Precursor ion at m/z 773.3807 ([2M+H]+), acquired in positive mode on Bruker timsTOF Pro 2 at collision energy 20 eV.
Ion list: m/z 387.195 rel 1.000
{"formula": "C21H27ClN4O", "precursor_ion": "C42H55Cl2N8O2+"}
